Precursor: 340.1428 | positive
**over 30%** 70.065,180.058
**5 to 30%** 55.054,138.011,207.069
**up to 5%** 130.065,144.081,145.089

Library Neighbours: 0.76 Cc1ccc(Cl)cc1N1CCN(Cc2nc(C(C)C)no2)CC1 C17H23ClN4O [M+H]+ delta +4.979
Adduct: [M+H]+
Neutral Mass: 339.1350
Formula: C16H22ClN3O3
Groups: lactam, alcohol, urea, benzene ring, aryl chloride
Smiles: CCC(CO)NC(=O)NC1CCCN(c2ccccc2Cl)C1=O
Name: 1-[1-(2-chlorophenyl)-2-oxopiperidin-3-yl]-3-[(2R)-1-hydroxybutan-2-yl]urea
Instrument: Orbitrap ID-X
Collision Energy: NCE 60
